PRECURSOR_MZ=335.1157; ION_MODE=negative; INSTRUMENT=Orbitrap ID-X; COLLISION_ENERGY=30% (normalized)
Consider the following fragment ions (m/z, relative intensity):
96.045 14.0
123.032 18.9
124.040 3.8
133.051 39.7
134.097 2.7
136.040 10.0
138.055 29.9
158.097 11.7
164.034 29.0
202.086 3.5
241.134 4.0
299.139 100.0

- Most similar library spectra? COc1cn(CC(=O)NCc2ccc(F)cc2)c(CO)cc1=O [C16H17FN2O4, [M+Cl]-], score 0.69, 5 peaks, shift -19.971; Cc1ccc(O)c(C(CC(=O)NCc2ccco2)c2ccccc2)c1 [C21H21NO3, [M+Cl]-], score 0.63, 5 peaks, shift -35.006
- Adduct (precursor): [M+Cl]-
- Possible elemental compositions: C17H20N2O3 (-3.6 ppm), C15H19F3N2O (+4.5 ppm), C9H22ClFN6O2 (-4.6 ppm); 16 CHNOPSFCl formulas within 5 ppm
- Write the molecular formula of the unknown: C17H20N2O3
